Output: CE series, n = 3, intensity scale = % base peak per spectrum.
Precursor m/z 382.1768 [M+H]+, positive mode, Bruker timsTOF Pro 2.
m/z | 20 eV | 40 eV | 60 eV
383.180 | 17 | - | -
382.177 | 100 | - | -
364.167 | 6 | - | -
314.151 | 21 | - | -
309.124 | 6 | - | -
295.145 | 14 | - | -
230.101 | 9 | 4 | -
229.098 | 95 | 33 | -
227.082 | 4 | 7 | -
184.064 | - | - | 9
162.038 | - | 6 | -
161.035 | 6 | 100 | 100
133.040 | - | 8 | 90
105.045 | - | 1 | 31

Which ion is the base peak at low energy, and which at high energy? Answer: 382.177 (C21H24N3O4+) and 161.035 (C8H5N2O2+), respectively.
Note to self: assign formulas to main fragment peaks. 314.151 C17H20N3O3+, 229.098 C13H13N2O2+, 161.035 C8H5N2O2+, 133.040 C7H5N2O+, 105.045 C6H5N2+
Anyone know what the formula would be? C21H23N3O4
Write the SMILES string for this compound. O=C(c1ccc2c(c1)[nH]c(=O)n2C1CCCC1)N1CCOC(c2ccco2)C1
